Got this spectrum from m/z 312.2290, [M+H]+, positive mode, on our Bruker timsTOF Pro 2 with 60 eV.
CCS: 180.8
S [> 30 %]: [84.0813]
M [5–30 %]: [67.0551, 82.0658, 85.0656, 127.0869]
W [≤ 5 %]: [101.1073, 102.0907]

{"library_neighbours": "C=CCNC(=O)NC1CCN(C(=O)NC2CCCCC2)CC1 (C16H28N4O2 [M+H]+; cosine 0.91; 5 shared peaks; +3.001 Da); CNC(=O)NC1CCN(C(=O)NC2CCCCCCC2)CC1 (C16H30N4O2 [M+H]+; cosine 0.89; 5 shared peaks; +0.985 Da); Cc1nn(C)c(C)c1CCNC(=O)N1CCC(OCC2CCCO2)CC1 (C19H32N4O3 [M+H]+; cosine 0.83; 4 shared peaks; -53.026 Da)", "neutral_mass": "311.2209", "formula": "C16H29N3O3", "diagnostic_ions": "84.0813 = tetrahydropyridinium (piperidine type)", "smiles": "CC(C)CC(=O)N1CCC(NC(=O)NC2CCOCC2)CC1"}
